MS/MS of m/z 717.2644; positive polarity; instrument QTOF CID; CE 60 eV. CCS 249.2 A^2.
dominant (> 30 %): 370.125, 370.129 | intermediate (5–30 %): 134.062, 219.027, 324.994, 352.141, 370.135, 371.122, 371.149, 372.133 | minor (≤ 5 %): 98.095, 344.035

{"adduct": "[2M+Na]+", "formula": "C19H17N5O2", "smiles": "c1cc(C(=O)Nc2ccc3ccn(CC(=O)NC)c3c2)c2cn[nH]c2c1", "name": "N-{1-[(methylcarbamoyl)methyl]-1H-indol-6-yl}-1H-indazole-4-carboxamide"}
